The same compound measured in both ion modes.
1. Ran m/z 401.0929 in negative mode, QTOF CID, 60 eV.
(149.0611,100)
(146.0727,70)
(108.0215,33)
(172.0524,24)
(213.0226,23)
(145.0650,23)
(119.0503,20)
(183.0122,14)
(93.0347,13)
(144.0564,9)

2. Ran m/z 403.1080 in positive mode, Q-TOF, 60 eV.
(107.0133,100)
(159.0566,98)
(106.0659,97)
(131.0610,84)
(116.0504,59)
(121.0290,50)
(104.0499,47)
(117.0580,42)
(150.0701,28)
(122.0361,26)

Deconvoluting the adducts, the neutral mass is 402.1002 from 401.0929 as [M-H]-; 402.1007 from 403.1080 as [M+H]+.
Formula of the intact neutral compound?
C18H18N4O5S
Fragment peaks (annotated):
from the [M+H]+ precursor, 159.0566 C9H7N2O+; 121.0290 C7H5O2+; 107.0133 C6H3O2+; 106.0659 C7H8N+; 104.0499 C7H6N+
Structure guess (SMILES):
Cc1c(NS(=O)(=O)c2ccc3c(c2)OCCCO3)cccc1-n1cn[nH]c1=O
